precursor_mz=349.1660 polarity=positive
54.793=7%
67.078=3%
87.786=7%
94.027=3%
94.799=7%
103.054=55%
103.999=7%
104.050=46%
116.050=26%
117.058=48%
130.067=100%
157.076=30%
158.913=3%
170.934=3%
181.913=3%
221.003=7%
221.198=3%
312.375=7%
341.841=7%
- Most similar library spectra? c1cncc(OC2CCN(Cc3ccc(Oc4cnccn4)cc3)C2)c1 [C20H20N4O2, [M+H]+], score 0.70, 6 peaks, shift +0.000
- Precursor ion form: [M+H]+
- What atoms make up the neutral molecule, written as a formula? C20H20N4O2
- What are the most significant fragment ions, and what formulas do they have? 130.067 C9H8N+; 117.058 C8H7N+; 103.054 C8H7+
- Functional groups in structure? amide, aniline nitrogen, benzene ring, pyrazole
- Name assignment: N-methyl-4-[(1-phenyl-1H-pyrazol-3-yl)methyl]-3,4-dihydro-2H-1,4-benzoxazine-2-carboxamide
- What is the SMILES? CNC(=O)C1CN(Cc2ccn(-c3ccccc3)n2)c2ccccc2O1
- Instrument: Bruker timsTOF Pro 2
- Collision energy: 60 eV
- Collision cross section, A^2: 177.9
